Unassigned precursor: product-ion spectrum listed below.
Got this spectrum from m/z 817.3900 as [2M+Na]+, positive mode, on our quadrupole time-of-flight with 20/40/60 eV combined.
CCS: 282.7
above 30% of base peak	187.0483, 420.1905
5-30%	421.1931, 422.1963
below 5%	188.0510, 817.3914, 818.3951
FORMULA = C22H27N3O4
SMILES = Cc1ccn(C)c(=O)c1NC(=O)N(Cc1ccc2c(c1)OCO2)C1CCCCC1
